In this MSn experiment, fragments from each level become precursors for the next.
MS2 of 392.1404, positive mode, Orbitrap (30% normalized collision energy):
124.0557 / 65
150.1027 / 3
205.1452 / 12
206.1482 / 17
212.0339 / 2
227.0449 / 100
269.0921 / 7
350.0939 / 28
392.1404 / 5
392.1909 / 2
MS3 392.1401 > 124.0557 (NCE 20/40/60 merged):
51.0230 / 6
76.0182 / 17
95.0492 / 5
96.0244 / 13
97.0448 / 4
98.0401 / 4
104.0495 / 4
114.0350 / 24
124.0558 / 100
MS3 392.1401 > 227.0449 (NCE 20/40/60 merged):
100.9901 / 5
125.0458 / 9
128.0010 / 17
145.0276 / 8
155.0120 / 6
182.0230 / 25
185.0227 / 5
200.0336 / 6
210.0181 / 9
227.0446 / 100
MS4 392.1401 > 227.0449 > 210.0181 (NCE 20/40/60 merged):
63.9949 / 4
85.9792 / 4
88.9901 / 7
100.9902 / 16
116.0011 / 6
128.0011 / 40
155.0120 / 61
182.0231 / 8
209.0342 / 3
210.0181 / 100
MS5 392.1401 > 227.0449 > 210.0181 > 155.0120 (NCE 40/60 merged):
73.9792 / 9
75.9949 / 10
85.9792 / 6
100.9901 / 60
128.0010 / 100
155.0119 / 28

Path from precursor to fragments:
C17H20ClFN7O+ -(C10H13ClN6O)-> C7H7FN+
C17H20ClFN7O+ -(C10H12FN)-> C7H8ClN6O+ -(H3N)-> C7H5ClN5O+ -(C2HNO)-> C5H4ClN4+
Selected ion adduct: [M+H]+. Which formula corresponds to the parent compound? C17H19ClFN7O. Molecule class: Pyrimidines and pyrimidine derivatives. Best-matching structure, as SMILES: CC(C)Oc1cc(Nc2nc(NC(C)c3ccc(F)cn3)ncc2Cl)[nH]n1. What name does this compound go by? AZ-23.
